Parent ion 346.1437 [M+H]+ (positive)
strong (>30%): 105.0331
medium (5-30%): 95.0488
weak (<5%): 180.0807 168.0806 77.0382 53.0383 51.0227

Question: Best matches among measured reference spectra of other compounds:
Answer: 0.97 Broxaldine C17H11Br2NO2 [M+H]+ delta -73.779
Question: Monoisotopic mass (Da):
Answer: 345.1365
Question: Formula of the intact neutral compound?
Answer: C22H19NO3
Question: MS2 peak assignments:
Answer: 105.0331 C7H5O+; 95.0488 C6H7O+; 77.0382 C6H5+
Question: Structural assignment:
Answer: c1ccc(C(=O)N(c2ccccc2)c2ccc(C(=O)OCC)cc2)cc1
Question: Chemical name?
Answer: ethyl 4-(benzoylanilino)benzoate
Question: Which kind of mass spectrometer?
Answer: Orbitrap ID-X
Question: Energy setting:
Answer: NCE 60
